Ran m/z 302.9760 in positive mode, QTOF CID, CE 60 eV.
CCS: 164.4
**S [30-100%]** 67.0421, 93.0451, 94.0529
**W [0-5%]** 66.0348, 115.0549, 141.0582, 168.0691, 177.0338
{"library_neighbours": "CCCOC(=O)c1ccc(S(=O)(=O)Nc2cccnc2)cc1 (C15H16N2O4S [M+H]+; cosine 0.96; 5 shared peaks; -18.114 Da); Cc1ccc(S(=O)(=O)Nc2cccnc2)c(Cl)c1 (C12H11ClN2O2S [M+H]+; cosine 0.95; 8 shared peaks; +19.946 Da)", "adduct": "[M+H]+", "formula": "C11H8Cl2N2O2S", "precursor_ion": "C11H9Cl2N2O2S+", "smiles": "O=S(=O)(Nc1cccnc1)c1cc(Cl)ccc1Cl"}
